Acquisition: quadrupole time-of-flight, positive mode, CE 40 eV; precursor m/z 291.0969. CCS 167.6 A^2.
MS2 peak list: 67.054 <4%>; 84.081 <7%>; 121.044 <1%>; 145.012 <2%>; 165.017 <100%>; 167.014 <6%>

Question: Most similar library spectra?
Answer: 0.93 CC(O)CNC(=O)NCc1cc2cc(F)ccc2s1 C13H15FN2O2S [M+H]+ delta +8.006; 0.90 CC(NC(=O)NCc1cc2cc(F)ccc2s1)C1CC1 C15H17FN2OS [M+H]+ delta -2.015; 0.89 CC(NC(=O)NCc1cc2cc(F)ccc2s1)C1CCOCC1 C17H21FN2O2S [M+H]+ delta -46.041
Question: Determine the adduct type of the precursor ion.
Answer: [M+H-H2O]+
Question: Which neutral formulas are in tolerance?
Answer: C8H17FN8S2 (+0.1 ppm), C11H20ClF3O4 (-0.1 ppm), C15H17FN2O2S (+2.3 ppm), C12H15F3N2O4 (+5.8 ppm); 51 CHNOPSFCl formulas within 10 ppm
Question: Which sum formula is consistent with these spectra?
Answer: C15H17FN2O2S
Question: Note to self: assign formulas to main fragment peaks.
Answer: 165.017 C9H6FS+; 84.081 C5H10N+; 67.054 C5H7+
Question: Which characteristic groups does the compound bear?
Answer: alcohol, urea, benzene ring, thiophene, aryl fluoride
Question: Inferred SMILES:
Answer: O=C(NCc1cc2cc(F)ccc2s1)NCC1(CO)CC1
